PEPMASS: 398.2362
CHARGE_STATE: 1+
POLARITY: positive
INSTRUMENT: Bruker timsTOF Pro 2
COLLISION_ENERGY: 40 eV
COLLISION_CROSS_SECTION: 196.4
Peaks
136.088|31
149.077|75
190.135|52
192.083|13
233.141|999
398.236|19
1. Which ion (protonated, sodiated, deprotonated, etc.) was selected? [M+H]+
2. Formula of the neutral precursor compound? C22H28FN5O
3. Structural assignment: CCc1cc(N2CCC(NC(=O)N3CCCC3c3cccc(F)c3)CC2)ncn1
